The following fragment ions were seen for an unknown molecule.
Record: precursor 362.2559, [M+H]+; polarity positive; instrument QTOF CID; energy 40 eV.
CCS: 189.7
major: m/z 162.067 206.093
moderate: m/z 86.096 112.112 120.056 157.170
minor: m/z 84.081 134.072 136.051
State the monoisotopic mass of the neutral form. 361.2478
Precursor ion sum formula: C19H32N5O2+
For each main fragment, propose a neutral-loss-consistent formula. 206.093 C10H12N3O2+, 162.067 C8H8N3O+, 157.170 C9H21N2+, 120.056 C6H6N3+, 112.112 C7H14N+, 86.096 C5H12N+
What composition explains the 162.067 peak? C8H8N3O+
Seeing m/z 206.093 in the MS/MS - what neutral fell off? C9H20N2
Anyone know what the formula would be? C19H31N5O2
Calculate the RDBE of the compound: 7
What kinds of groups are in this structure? tertiary amine, aniline nitrogen, urea, pyridine, morpholine, pyrrolidine
What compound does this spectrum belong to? 3-ethyl-1-[2-(morpholin-4-yl)pyridin-3-yl]-3-[3-(pyrrolidin-1-yl)propyl]urea
Candidate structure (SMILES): CCN(CCCN1CCCC1)C(=O)Nc1cccnc1N1CCOCC1
